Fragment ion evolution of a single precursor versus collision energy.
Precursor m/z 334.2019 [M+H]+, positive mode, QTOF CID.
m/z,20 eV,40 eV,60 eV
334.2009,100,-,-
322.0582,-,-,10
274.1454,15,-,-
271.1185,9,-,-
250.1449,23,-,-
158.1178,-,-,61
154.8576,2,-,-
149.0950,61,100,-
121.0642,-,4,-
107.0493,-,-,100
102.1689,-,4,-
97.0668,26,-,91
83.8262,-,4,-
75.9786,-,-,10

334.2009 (C19H28NO4+) dominates at low energy and 107.0493 (C7H7O+) at high energy.
1. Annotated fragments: 274.1454 C16H20NO3+; 250.1449 C14H20NO3+; 158.1178 C8H16NO2+; 149.0950 C10H13O+; 107.0493 C7H7O+; 97.0668 C6H9O+
2. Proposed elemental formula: C19H27NO4
3. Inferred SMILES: CC(C)(Cc1ccc(O)cc1)C(=O)N1CCOC2(CCCOC2)C1
